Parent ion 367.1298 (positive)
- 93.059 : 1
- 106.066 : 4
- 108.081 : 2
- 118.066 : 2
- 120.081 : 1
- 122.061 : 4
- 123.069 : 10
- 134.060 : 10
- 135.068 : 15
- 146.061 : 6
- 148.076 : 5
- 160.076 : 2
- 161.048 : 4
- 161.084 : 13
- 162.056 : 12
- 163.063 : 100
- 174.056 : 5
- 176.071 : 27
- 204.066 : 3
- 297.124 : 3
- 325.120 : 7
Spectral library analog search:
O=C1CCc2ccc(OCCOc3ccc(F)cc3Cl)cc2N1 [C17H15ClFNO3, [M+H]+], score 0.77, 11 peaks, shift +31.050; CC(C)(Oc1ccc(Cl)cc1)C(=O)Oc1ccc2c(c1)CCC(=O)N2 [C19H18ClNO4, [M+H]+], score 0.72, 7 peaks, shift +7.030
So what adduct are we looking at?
[M+H]+
Empirical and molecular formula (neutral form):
C20H18N2O5
Which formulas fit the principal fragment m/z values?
176.071 C10H10NO2+; 163.063 C9H9NO2+; 162.056 C9H8NO2+; 161.084 C10H11NO+; 135.068 C8H9NO+
Title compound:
2-oxo-1,2,3,4-tetrahydroquinolin-6-yl 2-[(2-oxo-1,2,3,4-tetrahydroquinolin-6-yl)oxy]acetate
Structure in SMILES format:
O=C1CCc2cc(OCC(=O)Oc3ccc4c(c3)CCC(=O)N4)ccc2N1
Instrument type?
Bruker timsTOF Pro 2
Collision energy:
40 eV
CCS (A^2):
200.6
